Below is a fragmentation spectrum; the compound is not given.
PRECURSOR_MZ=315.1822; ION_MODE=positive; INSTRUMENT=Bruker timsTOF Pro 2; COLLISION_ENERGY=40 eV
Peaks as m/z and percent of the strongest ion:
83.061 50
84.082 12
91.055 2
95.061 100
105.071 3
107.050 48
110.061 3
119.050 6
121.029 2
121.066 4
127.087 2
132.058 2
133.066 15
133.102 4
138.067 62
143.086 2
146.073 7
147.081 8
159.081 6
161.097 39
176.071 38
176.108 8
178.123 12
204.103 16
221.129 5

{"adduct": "[M+H]+", "formula": "C17H22N4O2", "name": "4-(4-hydroxyphenyl)-N-[(3-methyl-1H-pyrazol-4-yl)methyl]piperidine-1-carboxamide", "smiles": "Cc1n[nH]cc1CNC(=O)N1CCC(c2ccc(O)cc2)CC1"}
